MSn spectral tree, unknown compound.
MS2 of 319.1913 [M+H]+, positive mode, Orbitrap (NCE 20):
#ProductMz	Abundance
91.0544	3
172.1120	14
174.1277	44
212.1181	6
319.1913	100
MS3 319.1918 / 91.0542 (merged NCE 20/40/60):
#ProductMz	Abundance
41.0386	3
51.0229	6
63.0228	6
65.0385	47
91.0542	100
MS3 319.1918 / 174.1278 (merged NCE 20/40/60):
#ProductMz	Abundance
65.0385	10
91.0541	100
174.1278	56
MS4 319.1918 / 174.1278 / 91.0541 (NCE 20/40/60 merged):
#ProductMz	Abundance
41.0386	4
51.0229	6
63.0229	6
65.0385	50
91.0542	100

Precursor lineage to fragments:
C20H23N4+, minus C13H16N4 gives C7H7+
C20H23N4+, minus C8H7N3 gives C12H16N+, minus C5H9N gives C7H7+
Question: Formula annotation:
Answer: C20H22N4
Question: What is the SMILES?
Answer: N(c1ncnc2ccccc12)C1CCN(Cc2ccccc2)CC1
